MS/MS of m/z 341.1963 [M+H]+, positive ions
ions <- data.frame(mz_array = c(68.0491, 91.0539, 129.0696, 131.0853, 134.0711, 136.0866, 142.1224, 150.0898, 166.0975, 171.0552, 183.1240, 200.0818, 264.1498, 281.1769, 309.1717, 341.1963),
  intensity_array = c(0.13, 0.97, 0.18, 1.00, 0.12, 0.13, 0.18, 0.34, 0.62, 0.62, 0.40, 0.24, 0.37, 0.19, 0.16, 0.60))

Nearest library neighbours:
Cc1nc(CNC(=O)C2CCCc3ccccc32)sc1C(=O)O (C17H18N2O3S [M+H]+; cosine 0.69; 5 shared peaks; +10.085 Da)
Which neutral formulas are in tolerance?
C14H25ClN8 (-0.1 ppm), C16H30F2O3S (+1.9 ppm), C19H24N4O2 (-2.7 ppm); 19 CHNOPSFCl formulas within 5 ppm
Which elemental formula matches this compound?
C19H24N4O2
Fragmentation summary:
281.1769 C17H21N4+; 200.0818 C11H10N3O+; 183.1240 C8H15N4O+; 166.0975 C8H12N3O+; 150.0898 C7H10N4+; 131.0853 C10H11+; 129.0696 C10H9+; 91.0539 C7H7+
Can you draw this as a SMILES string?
COCc1nc2n(n1)CCCC2NC(=O)C(c1ccccc1)C1CC1
Instrument:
Orbitrap ID-X
Collision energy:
merged NCE 20/30/60
